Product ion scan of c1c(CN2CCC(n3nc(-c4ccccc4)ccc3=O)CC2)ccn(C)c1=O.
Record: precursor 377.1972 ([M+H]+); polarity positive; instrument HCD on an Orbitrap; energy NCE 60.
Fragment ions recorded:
intermediate (5-30%): 173.0710	163.0865	136.0755	123.0677	55.0541 | dominant (>30%): 205.1335	177.1386	151.0864	134.0963	122.0598	108.0806	94.0649
